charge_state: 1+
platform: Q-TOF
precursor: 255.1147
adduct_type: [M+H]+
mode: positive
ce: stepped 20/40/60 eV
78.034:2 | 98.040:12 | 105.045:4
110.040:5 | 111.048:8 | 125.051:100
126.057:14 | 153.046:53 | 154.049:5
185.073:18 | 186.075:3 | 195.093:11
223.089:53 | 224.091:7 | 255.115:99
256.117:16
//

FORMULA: C12H15FN2O3
GROUPS: amide; methoxy; carbamate; benzene ring; aryl fluoride
SMILES: COC(=O)Nc1ccc(NC(=O)C(C)C)cc1F
